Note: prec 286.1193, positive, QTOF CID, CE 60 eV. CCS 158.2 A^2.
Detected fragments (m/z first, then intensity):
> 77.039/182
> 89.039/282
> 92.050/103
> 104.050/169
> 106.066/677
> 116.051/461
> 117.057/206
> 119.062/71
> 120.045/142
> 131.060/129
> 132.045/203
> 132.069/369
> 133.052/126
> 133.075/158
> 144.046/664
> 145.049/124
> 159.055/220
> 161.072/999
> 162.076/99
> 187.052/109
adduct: [M+H]+
formula: C15H15N3O3
name: N-[3-(1,3-oxazol-2-yl)phenyl]-6-oxopiperidine-3-carboxamide
smiles: O=C1CCC(C(=O)Nc2cccc(-c3ncco3)c2)CN1
